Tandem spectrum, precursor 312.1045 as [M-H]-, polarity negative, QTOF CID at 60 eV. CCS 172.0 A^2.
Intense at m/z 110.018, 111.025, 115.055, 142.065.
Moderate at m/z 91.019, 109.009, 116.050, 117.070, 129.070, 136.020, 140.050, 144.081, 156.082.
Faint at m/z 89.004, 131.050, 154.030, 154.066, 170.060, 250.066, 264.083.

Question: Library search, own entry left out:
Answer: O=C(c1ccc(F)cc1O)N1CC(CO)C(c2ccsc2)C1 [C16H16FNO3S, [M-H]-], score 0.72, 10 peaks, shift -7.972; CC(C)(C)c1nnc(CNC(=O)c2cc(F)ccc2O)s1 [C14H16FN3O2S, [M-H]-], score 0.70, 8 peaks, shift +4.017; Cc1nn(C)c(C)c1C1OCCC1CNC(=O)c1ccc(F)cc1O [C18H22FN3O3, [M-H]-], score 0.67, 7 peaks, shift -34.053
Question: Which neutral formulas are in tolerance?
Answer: C18H16FNO3 (+1.1 ppm), C15H17F2NO4 (-2.5 ppm), C10H20FN3O5S (+3.2 ppm); 44 CHNOPSFCl formulas within 10 ppm
Question: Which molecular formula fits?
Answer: C18H16FNO3
Question: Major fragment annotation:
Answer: 156.082 C11H10N-, 142.065 C10H8N-, 115.055 C9H7-, 111.025 C6H4FO-, 110.018 C6H3FO-
Question: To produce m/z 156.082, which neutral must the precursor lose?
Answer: C7H5FO3
Question: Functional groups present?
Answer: amide, phenol, benzene ring, pyrrolidine, aryl fluoride
Question: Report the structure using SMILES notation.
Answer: O=C(c1ccc(F)cc1O)N1CCC2(C1)OCc1ccccc12
